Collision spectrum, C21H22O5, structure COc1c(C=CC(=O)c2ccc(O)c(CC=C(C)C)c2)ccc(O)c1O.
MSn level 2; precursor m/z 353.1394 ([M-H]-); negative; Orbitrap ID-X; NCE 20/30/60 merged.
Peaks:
above 30% of base peak: 150.0321, 353.1378 | 5-30%: 121.0292, 149.0243, 177.0191, 338.1146 | below 5%: 161.0972, 176.0113, 188.0843, 191.0344, 269.0446, 295.0603, 321.1122
